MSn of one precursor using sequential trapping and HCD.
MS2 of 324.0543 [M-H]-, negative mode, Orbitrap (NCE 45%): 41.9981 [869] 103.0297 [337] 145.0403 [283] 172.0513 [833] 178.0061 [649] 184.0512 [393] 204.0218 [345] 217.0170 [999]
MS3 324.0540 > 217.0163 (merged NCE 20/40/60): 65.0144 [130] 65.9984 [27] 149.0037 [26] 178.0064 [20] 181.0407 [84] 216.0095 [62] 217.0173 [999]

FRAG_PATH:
C17H11ClN3O2- -(C6H5NO)-> C11H6ClN2O-
formula: C17H12ClN3O2
smiles: O=C(NN=Cc1ccc(-c2ccc(Cl)cc2)o1)c1cccnc1
